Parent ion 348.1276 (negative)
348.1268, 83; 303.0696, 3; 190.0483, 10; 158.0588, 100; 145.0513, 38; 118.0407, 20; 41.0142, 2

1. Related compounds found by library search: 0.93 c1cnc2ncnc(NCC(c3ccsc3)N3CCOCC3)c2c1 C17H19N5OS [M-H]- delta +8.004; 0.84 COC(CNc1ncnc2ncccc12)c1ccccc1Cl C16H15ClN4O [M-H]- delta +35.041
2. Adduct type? [M-H]-
3. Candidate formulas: C18H23NO4S (+0.3 ppm), C10H25ClFN5O3S (-0.5 ppm), C11H18ClF2N9 (+2.0 ppm), C19H19N5S (-3.6 ppm); 32 CHNOPSFCl formulas within 5 ppm
4. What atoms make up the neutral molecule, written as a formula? C19H19N5S
5. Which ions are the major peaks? 158.0588 C8H6N4-, 145.0513 C7H5N4-
6. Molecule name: N-[2-(1-benzothiophen-3-yl)-2-(dimethylamino)ethyl]pyrido[3,4-d]pyrimidin-4-amine
7. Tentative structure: CN(C)C(CNc1ncnc2cnccc12)c1csc2ccccc12
8. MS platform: Orbitrap ID-X, MSn scans merged into one pseudo-MS2
9. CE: stepped or merged NCE 20/30/40/60
